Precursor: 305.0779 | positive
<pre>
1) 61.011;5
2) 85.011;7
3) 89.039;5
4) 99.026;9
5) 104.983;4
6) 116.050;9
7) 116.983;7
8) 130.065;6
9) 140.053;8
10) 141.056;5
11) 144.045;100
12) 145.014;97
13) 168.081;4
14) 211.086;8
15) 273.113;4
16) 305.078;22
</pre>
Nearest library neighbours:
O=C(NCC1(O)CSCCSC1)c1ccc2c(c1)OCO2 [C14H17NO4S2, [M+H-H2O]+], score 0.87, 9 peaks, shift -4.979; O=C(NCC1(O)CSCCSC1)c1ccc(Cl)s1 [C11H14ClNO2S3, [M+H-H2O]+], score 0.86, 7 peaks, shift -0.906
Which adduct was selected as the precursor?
[M+H-H2O]+
Neutral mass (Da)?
322.0810
Formulas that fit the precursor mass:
C7H11F5N6O3 (-0.3 ppm), C15H18N2O2S2 (+0.7 ppm), C20H12F2O2 (+2.0 ppm), C8H16ClN8O2P (-3.3 ppm), C10H19ClF3N2O2P (-4.0 ppm); 43 CHNOPSFCl formulas within 5 ppm
What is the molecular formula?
C15H18N2O2S2
Precursor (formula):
C15H17N2OS2+
Assign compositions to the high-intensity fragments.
211.086 C13H11N2O+; 145.014 C6H9S2+; 144.045 C9H6NO+; 116.983 C4H5S2+; 116.050 C8H6N+; 99.026 C5H7S+; 85.011 C4H5S+; 61.011 C2H5S+
Suggested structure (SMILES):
O=C(NCC1(O)CSCCSC1)c1cc2ccccc2[nH]1
Putative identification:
N-[(6-hydroxy-1,4-dithiepan-6-yl)methyl]-1H-indole-2-carboxamide
MS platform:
Orbitrap ID-X
CE:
stepped or merged NCE 20/30/60
